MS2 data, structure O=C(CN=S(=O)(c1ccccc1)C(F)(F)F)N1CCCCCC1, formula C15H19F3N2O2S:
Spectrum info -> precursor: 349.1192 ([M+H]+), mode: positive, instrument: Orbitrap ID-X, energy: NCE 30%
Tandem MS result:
peakList = {
    98.096: 50,
    100.112: 15,
    112.112: 4,
    125.005: 8,
    126.013: 13,
    126.091: 6,
    140.107: 18,
    155.118: 9,
    195.008: 64,
    203.085: 69,
    222.020: 100,
    349.119: 37
}
